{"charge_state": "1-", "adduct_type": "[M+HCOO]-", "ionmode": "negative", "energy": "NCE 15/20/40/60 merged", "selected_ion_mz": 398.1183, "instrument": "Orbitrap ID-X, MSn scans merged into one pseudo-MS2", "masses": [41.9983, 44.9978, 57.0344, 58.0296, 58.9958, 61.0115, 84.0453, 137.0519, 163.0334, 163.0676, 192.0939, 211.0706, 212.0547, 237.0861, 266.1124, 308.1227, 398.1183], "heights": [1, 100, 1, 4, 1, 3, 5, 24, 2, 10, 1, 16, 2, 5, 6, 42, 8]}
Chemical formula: C16H20FN3O3S
Assigned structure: CC(=O)NCC1CN(c2ccc(N3CCSCC3)c(F)c2)C(=O)O1
Which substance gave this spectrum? Sutezolid
